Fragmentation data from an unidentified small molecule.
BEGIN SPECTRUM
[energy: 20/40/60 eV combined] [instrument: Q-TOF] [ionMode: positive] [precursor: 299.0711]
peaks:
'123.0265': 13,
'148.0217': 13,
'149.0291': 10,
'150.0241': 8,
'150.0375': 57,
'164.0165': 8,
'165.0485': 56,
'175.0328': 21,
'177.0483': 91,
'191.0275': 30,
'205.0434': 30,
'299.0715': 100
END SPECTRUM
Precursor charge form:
[M+H]+
State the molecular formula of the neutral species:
C13H10N6OS
What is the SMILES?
Cc1ccc2nc(NC(=O)Cn3cnc(C#N)n3)sc2c1
